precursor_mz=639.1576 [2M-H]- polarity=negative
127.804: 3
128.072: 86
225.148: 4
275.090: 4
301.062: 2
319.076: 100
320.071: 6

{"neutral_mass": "320.0831", "formula": "C15H16N2O4S", "fragments": "128.072 C6H10NO2-", "smiles": "O=C(O)C1CCCCN1C(=O)Cc1coc(-c2cccs2)n1", "instrument": "Bruker timsTOF Pro 2", "collision_energy": "stepped 20/40/60 eV"}
